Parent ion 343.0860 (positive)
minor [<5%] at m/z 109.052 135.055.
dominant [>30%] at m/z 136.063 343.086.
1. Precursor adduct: [M+H]+
2. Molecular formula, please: C16H14N4O3S
3. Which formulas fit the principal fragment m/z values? 136.063 C7H8N2O+
4. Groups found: sulfonamide; benzene ring; pyridine; pyrazole
5. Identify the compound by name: 1-phenyl-4-{2H,3H,4H-pyrido[4,3-b][1,4]oxazine-4-sulfonyl}-1H-pyrazole
6. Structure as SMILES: O=S(=O)(c1cnn(-c2ccccc2)c1)N1CCOc2ccncc21
7. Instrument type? Orbitrap ID-X
8. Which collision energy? NCE 20
